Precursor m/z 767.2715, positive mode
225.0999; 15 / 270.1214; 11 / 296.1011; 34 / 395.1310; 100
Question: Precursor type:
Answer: [2M+Na]+
Question: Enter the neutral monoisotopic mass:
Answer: 372.1409
Question: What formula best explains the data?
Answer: C16H19F3N4O3
Question: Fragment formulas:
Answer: 296.1011 C14H15N3NaO3+, 270.1214 C13H17N3NaO2+, 225.0999 C12H14N2NaO+
Question: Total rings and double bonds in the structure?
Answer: 8
Question: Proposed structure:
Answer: Cc1ccc(C(=O)NC2CC2)cc1NCC(=O)NC(=O)NCC(F)(F)F
Question: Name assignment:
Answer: N-cyclopropyl-4-methyl-3-[(2-oxo-2-{[(2,2,2-trifluoroethyl)carbamoyl]amino}ethyl)amino]benzamide
Question: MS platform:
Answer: Bruker timsTOF Pro 2
Question: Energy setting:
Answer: stepped 20/40/60 eV
Question: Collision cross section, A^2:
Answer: 252.1
